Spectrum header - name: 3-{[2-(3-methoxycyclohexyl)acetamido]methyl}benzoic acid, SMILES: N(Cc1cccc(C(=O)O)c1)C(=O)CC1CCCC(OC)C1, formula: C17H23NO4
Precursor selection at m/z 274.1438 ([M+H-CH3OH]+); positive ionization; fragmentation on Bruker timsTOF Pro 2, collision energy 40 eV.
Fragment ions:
77.039 6; 79.054 7;
81.071 6; 91.055 3;
95.087 4; 107.050 8;
119.050 9; 135.045 100
Ion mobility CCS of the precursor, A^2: 166.2
